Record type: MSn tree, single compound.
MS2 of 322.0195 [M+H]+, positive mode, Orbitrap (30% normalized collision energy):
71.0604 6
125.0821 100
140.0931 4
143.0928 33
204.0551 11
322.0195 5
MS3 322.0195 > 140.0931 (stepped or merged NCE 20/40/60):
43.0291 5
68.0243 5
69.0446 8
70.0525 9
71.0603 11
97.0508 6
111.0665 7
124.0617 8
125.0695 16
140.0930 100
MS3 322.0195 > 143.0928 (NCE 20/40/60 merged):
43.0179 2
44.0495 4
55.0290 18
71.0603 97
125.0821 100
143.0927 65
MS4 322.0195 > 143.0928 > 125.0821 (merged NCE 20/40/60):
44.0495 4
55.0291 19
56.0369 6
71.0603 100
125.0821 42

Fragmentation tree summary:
C9H13ClN5O2S2+ -(C4H3ClO2S2)-> C5H10N5+
Formula: C9H12ClN5O2S2
Smiles: CN(C)c1n[nH]c(CNS(=O)(=O)c2sccc2Cl)n1
